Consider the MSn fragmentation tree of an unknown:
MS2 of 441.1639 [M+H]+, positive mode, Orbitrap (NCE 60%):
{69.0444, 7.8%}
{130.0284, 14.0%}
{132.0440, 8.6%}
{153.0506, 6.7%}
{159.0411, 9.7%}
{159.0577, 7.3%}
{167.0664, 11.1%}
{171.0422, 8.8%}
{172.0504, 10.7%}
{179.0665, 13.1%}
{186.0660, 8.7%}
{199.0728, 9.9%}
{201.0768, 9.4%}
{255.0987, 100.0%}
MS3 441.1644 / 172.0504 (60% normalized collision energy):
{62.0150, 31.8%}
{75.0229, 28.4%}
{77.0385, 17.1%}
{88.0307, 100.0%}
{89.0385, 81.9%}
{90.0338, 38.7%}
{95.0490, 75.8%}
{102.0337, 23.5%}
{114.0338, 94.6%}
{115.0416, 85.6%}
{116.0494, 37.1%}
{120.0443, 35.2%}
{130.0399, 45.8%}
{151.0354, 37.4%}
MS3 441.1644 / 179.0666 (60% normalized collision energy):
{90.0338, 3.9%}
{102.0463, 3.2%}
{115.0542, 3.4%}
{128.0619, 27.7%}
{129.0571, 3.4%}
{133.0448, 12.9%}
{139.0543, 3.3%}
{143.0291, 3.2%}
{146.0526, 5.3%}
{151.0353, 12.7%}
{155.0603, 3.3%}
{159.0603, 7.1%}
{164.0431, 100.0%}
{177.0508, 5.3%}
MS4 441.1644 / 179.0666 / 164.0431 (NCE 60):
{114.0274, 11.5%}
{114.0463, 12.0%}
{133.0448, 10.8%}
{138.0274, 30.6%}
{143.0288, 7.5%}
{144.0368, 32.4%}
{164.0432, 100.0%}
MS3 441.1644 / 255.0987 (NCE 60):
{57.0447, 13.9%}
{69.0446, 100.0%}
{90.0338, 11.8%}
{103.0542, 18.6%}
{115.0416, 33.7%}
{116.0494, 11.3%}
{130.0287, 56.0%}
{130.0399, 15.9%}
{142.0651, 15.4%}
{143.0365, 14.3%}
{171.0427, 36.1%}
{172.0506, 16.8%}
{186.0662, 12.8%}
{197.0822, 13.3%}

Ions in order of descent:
C22H20F3N6O+, minus C11H11FN6O gives C11H9F2+, minus CH3 gives C10H6F2+
C22H20F3N6O+, minus C10H9F3 gives C12H11N6O+
What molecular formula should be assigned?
C22H19F3N6O
Q: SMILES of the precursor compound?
Cn1c(-c2n[nH]c(=O)c3ccccc23)nnc1N1CCC(c2ccc(C(F)(F)F)cc2)C1
